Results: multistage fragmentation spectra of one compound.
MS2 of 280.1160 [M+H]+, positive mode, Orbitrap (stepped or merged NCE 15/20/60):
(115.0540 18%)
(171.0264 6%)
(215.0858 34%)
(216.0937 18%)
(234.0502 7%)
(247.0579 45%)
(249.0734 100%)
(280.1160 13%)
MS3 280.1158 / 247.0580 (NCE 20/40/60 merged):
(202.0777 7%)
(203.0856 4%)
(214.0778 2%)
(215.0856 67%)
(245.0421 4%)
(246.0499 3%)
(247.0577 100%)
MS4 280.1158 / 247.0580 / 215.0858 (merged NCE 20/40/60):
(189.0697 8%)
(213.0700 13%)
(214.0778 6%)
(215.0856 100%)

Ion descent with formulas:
C18H18NS+, minus CH7N gives C17H11S+, minus S gives C17H11+
Chemical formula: C18H17NS. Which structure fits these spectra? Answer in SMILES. CNCc1ccccc1Sc1cccc2ccccc12. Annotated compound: IFN alpha-IFNAR-IN-1.
